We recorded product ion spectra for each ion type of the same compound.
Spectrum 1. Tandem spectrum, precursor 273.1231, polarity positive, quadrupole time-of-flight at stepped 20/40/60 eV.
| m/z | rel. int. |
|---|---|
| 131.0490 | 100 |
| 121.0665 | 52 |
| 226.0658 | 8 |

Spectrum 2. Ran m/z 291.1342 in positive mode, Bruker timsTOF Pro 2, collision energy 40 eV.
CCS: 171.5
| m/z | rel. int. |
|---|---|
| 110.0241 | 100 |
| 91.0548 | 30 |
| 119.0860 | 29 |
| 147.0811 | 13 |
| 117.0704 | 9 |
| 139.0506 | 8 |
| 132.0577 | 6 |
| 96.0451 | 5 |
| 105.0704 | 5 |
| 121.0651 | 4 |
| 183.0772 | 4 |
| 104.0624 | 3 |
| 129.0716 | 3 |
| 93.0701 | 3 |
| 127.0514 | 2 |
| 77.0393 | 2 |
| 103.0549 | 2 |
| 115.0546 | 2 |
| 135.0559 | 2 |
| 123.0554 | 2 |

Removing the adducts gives 290.1264 from 273.1231 as [M+H-H2O]+; 290.1269 from 291.1342 as [M+H]+.
{"formula": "C15H18N2O4", "fragments": "from the [M+H]+ precursor, 147.0811 C10H11O+, 119.0860 C9H11+, 117.0704 C9H9+, 110.0241 C5H4NO2+, 91.0548 C7H7+", "smiles": "Cc1cccc(OCC(O)CNC(=O)c2cc(C)on2)c1"}
